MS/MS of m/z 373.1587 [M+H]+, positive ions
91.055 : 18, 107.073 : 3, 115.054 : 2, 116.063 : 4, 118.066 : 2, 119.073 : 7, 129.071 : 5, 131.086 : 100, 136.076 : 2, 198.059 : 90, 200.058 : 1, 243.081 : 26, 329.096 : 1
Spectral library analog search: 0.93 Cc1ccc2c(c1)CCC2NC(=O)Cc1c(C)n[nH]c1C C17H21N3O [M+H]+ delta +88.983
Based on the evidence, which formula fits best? C20H24N2O3S
Which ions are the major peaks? 198.059 C9H12NO2S+; 131.086 C10H11+; 91.055 C7H7+
Report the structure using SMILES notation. Cc1ccc(S(C)(=O)=O)cc1NCC(=O)NC1CCCc2ccccc21
Instrument: Bruker timsTOF Pro 2
Collision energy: 20/40/60 eV combined
CCS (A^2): 186.6
